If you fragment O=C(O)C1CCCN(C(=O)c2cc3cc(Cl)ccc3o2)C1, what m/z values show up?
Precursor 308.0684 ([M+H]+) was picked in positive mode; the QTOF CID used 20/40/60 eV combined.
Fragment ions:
m/z 94.0653;0.04[C6H8N+]  123.0002;0.44[C7H4Cl+]  138.0559;0.04[C7H8NO2+]  178.9903;1.00[C9H4ClO2+]  262.0638;0.12[C14H13ClNO2+]  290.0587;0.33[C15H13ClNO3+]  308.0692;0.20[C15H15ClNO4+]
